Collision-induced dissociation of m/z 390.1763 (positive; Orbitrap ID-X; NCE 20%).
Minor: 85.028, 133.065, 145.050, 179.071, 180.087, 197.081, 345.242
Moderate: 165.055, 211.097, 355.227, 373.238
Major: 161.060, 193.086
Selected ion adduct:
[M+NH4]+
Formula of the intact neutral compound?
C17H24O9
Structural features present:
alcohol, methoxy, glycoside, benzene ring
SMILES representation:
COc1cc(C=CCO)cc(OC)c1OC1OC(CO)C(O)C(O)C1O
So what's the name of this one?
Syringin
